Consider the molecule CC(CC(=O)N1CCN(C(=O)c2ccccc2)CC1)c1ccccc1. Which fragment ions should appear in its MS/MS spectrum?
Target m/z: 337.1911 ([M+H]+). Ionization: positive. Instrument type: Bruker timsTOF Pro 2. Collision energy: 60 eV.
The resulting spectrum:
big peaks (above 30% of base peak): [77.0386 [C6H5+]; 105.0338 [C7H5O+]; 105.0703 [C8H9+]]
mid-size peaks (5-30%): [79.0542 [C6H7+]; 91.0545 [C7H7+]; 103.0545 [C8H7+]]
CCS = 183.2
